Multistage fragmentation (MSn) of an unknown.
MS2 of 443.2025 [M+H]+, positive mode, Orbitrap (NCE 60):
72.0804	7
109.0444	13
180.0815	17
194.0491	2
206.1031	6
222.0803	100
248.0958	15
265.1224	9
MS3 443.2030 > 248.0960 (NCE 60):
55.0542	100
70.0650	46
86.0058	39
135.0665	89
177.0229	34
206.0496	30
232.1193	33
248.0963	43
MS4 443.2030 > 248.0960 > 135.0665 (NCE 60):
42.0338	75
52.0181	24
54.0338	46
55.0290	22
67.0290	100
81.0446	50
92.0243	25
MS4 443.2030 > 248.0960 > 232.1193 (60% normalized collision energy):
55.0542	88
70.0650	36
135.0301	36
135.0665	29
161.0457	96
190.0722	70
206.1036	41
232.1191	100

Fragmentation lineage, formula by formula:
C22H28FN6OS+ -(C11H14FNO)-> C11H14N5S+
formula	C22H27FN6OS
smiles	CC(C)Sc1nc(N2CCCC2)c2cnn(CCNC(=O)Cc3ccc(F)cc3)c2n1
